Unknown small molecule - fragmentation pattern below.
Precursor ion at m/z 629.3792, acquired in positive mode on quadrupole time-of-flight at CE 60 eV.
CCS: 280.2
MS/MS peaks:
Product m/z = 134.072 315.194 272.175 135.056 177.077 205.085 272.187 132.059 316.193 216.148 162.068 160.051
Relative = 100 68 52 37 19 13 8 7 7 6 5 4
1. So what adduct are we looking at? [2M+H]+
2. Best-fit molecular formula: C16H22N6O
3. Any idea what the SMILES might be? CC1CC(C)CC(NC(=O)c2cccc(-n3nnnc3N)c2)C1
